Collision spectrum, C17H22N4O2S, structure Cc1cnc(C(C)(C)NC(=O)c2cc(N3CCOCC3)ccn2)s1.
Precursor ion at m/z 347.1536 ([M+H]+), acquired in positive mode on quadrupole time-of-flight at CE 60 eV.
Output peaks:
- (73.011 443)
- (75.007 24)
- (85.011 20)
- (92.050 34)
- (100.022 189)
- (106.065 21)
- (112.021 81)
- (119.061 33)
- (135.092 25)
- (140.053 1000)
- (142.049 47)
- (163.087 320)
Collision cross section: 186.3
